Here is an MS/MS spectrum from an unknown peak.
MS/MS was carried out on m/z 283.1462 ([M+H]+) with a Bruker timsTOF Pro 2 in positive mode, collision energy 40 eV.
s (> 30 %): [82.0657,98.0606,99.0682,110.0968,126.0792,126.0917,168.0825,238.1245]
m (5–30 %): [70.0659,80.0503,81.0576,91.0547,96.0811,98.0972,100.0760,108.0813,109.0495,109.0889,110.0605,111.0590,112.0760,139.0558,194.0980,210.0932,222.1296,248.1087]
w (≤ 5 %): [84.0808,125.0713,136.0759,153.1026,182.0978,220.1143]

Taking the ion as [M+H]+, the neutral mass is 283.1462 - 1.0073 = 282.1389 Da.
There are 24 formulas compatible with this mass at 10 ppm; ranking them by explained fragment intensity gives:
C14H19FN2O3 +3.4 ppm, 89%
C7H16F2N8O2 +8.8 ppm, 72%
C8H20FN6O2P +7.0 ppm, 67%
C9H17F3N6O -9.5 ppm, 63%
C14H22N2O2S -4.5 ppm, 61%
Preferred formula C14H19FN2O3 -- +3.4 ppm, RDBE 6, strongest fragment support.
Fragment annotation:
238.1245 C13H17FNO2+, loss of formamide (or NH3 + CO) (CH3NO)
168.0825 C9H11FNO+, loss of C5H9NO2
126.0917 C7H12NO+, loss of C7H8FNO2
126.0792 C6H10N2O+, loss of C8H10FO2
110.0968 C7H12N+, loss of C7H8FNO3
108.0813 C7H10N+, loss of C7H10FNO3
99.0682 C5H9NO+, loss of C9H11FNO2
98.0606 C5H8NO+, loss of C9H12FNO2
82.0657 C5H8N+, loss of C9H12FNO3
The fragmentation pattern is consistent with NC(=O)C1(O)CCCN(CCOc2ccccc2F)C1, formula C14H19FN2O3.
The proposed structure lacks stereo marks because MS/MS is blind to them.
